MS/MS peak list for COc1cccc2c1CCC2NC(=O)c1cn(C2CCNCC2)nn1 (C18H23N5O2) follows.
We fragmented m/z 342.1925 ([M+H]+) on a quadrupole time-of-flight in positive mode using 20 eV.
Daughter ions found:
> 30 %: m/z 84.0808 [C5H10N+] 147.0809 [C10H11O+] 196.1203 [C8H14N5O+]
5–30 %: m/z 82.0646 [C5H8N+] 151.0866 342.1925 [C18H24N5O2+]
≤ 5 %: m/z 231.1132
Ion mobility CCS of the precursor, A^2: 202.2
